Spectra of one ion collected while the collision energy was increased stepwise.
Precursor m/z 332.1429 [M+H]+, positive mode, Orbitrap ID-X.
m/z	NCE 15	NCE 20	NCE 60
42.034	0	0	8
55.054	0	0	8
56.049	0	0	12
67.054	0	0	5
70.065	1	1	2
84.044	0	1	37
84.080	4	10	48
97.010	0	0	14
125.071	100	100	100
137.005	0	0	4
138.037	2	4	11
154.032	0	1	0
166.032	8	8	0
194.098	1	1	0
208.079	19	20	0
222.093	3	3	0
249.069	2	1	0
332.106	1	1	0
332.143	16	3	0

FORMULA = C17H21N3O2S
SMILES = Cc1cc(OC2CCN(C(=O)Cc3ccsc3)CC2)nc(C)n1
